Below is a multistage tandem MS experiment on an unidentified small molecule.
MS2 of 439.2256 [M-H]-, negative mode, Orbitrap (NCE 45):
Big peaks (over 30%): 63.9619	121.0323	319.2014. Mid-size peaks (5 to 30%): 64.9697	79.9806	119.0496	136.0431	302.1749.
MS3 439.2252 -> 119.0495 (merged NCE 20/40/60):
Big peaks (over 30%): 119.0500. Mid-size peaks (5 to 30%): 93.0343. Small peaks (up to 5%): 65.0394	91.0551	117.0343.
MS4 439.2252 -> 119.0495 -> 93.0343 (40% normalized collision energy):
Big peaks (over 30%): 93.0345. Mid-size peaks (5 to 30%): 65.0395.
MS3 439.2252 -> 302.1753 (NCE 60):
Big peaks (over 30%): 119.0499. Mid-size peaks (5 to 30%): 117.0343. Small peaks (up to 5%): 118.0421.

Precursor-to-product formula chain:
C22H35N2O5S- -(C14H28N2O4S)-> C8H7O- -(C2H2)-> C6H5O-
C22H35N2O5S- -(C4H11NO2S)-> C18H24NO3-
formula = C22H36N2O5S
class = Amino acids, peptides, and analogues
smiles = CCCCS(=O)(=O)NC(Cc1ccc(OCCCCC2CCNCC2)cc1)C(=O)O
name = tirofiban
